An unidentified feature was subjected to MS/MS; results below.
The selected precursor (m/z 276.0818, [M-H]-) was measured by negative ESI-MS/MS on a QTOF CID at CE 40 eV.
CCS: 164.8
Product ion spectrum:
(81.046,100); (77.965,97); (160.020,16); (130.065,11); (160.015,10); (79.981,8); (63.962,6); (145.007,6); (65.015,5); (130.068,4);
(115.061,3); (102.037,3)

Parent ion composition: C13H14N3O2S-
Determine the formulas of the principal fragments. 145.007 C4H5N2O2S-; 130.065 C9H8N-; 81.046 C4H5N2-; 79.981 H2NO2S-; 77.965 NO2S-; 65.015 C3HN2-; 63.962 O2S-
Assigned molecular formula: C13H15N3O2S
Total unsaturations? 8
Structure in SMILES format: Cn1cc(S(=O)(=O)NC2CCc3ccccc32)cn1
Proposed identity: N-(2,3-dihydro-1H-inden-1-yl)-1-methyl-1H-pyrazole-4-sulfonamide
